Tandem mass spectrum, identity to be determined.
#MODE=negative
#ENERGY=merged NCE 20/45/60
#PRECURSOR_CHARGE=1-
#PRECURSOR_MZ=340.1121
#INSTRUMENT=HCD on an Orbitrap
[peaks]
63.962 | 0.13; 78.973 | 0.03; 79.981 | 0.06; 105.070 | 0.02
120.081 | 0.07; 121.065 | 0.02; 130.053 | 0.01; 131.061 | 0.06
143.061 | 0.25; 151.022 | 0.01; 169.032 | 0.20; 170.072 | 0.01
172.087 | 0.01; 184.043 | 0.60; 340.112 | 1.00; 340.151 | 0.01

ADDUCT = [M-H]-
PRECURSOR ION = C18H18N3O2S-
FRAGMENTS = 184.043 C8H10NO2S-, 169.032 C8H9O2S-, 143.061 C9H7N2-, 79.981 H2NO2S-, 63.962 O2S-
FORMULA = C18H19N3O2S
GROUPS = sulfonamide; benzene ring; imidazole
SMILES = Cc1ccc(C)c(S(=O)(=O)N2CC(c3nc4ccccc4[nH]3)C2)c1
